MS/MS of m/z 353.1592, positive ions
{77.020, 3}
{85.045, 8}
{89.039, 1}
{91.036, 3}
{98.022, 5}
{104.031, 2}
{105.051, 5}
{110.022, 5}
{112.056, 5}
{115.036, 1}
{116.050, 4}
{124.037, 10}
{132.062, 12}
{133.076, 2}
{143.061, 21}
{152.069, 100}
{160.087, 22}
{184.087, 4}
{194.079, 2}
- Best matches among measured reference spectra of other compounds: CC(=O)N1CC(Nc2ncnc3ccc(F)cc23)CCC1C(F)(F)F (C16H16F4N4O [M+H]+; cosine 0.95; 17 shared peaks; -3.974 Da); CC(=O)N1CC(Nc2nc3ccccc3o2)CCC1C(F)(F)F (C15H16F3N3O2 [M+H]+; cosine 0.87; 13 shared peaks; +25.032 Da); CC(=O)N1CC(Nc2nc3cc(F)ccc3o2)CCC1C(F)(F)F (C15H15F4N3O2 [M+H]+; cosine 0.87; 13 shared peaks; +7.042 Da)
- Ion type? [M+H]+
- Give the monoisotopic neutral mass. 352.1511
- Suggest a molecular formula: C17H19F3N4O
- Top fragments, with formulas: 160.087 C9H10N3+; 152.069 C6H9F3N+; 143.061 C9H7N2+
- Best-matching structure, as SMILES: n1cnc2cccc(C)c2c1NC1CCC(C(F)(F)F)N(C(C)=O)C1
- Instrument: Bruker timsTOF Pro 2
- Which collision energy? 60 eV
- CCS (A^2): 181.3
